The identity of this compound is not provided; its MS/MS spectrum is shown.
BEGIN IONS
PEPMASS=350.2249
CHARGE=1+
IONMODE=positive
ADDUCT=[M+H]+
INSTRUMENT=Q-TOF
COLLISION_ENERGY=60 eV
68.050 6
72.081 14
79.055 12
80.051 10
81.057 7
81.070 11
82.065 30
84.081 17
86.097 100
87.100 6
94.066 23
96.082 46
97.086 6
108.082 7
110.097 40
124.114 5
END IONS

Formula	C19H28FN3O2
Groups	amide, tertiary amine, benzene ring, pyrrolidine, aryl fluoride
Smiles	CCN1CCC2CCC(C1)N2CC(=O)NCCOc1cccc(F)c1
